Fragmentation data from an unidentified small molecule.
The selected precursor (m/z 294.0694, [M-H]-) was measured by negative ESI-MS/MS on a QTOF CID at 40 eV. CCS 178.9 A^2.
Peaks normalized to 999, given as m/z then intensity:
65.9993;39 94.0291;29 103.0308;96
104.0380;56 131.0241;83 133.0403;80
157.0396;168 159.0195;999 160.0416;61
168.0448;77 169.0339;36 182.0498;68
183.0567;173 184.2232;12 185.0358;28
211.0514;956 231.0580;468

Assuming [M-H]-, what neutral mass results? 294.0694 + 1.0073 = 295.0767 Da.
Taking C13H11F2N3O3 from the 41 candidates at 10 ppm (-0.6 ppm error, RDBE 9).
Interpreting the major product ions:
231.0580 C12H8FN2O2-, loss of CH2FNO
211.0514 C12H7N2O2-, loss of CH3F2NO
183.0567 C11H7N2O-, loss of C2H3F2NO2
159.0195 C8H3N2O2-, loss of C5H7F2NO
157.0396 C9H5N2O-, loss of C4H5F2NO2
133.0403 C7H5N2O-, loss of C6H5F2NO2
131.0241 C7H3N2O-, loss of C6H7F2NO2
Taken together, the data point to NC(=O)c1nc2cc(NC(=O)C3CC(F)(F)C3)ccc2o1 (C13H11F2N3O3).
